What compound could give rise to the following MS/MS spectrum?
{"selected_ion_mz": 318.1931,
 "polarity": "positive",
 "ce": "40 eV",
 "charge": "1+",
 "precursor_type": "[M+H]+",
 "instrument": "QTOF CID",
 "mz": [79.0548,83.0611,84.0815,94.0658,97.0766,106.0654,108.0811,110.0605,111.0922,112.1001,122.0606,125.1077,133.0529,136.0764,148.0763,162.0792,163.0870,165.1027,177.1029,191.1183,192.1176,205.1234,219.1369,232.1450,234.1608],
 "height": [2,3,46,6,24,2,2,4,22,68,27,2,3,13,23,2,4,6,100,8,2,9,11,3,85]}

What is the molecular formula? C16H23N5O2. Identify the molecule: 1-[(2-methoxypyridin-4-yl)methyl]-4-[1-(3-methyl-1,2,4-oxadiazol-5-yl)ethyl]piperazine. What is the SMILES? c1(CN2CCN(C(C)c3nc(C)no3)CC2)ccnc(OC)c1.
